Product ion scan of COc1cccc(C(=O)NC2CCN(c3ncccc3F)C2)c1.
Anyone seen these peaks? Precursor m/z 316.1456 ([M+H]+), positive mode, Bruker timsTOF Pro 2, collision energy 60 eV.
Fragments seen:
77.039 100 C6H5+
92.026 65
107.050 62 C7H7O+
135.045 21 C8H7O2+
96.025 18 C5H3FN+
125.052 13 C6H6FN2+
79.055 7 C6H7+
150.058 5 C8H7FN2+
Collision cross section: 174.4
